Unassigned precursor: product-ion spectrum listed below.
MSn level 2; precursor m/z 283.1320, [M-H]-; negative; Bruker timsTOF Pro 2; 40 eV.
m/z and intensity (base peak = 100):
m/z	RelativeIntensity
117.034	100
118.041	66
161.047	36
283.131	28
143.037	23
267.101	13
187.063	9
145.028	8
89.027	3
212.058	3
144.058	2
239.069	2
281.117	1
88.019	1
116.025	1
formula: C14H16N6O
smiles: CCn1cc(C(C)NC(=O)c2cnc3[nH]ncc3c2)cn1
